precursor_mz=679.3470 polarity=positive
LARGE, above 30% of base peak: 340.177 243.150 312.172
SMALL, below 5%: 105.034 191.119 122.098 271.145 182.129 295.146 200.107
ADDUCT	[2M+H]+
FORMULA	C18H21N5O2
PRECURSOR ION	C36H43N10O4+
SMILES	O=C(c1ccccc1)N1CCC2(CCN(C(=O)c3c[nH]nn3)CC2)C1
NAME	2-benzoyl-8-(1H-1,2,3-triazole-4-carbonyl)-2,8-diazaspiro[4.5]decane
INSTRUMENT	Bruker timsTOF Pro 2
COLLISION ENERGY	40 eV
CCS	255.0
